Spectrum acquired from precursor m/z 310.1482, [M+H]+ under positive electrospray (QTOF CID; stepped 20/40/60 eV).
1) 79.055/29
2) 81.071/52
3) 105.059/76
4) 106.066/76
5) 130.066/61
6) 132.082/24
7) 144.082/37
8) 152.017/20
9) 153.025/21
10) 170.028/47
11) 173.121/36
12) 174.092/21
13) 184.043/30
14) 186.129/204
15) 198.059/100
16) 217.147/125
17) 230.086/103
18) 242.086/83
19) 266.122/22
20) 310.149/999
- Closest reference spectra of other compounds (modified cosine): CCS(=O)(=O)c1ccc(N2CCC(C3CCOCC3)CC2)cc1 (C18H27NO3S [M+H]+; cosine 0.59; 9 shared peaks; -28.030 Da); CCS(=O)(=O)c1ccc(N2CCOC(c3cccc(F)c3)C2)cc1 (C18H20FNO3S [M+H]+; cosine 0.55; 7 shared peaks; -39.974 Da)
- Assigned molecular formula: C16H23NO3S
- Give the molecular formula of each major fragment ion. 230.086 C10H16NO3S+; 217.147 C14H19NO+; 186.129 C13H16N+
- Putative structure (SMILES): CCS(=O)(=O)c1ccc(N2CCOC3(CCCC3)C2)cc1
